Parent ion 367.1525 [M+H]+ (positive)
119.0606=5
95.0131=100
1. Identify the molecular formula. C18H18N6O3
2. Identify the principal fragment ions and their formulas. 95.0131 C5H3O2+
3. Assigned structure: CC(NC(=O)c1ccco1)C(=O)Nc1cccc(-c2nnnn2C2CC2)c1
4. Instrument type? Bruker timsTOF Pro 2
5. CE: 60 eV
6. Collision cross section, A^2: 186.0
